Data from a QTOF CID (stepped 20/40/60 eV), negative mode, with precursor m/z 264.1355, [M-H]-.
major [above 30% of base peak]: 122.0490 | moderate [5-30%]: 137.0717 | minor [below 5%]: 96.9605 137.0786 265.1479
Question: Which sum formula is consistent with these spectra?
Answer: C13H19N3O3
Question: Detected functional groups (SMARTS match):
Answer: methoxy; urea; pyridine
Question: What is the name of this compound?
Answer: 1-(6-methoxy-2-methylpyridin-3-yl)-3-[(oxolan-2-yl)methyl]urea
Question: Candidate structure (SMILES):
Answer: COc1ccc(NC(=O)NCC2CCCO2)c(C)n1
